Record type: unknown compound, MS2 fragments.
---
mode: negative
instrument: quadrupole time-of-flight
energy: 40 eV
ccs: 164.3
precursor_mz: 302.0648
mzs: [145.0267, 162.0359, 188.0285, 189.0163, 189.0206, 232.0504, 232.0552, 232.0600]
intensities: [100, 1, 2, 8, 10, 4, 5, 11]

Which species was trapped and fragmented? [M-H]-
Monoisotopic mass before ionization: 303.0718
Best-matching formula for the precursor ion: C13H11F3NO4-
Molecular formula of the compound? C13H12F3NO4
Rings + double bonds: 7
Propose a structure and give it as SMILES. O=C(O)C1CN(C(=O)c2cccc(C(F)(F)F)c2)CCO1
What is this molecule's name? 4-[3-(trifluoromethyl)benzoyl]morpholine-2-carboxylic acid
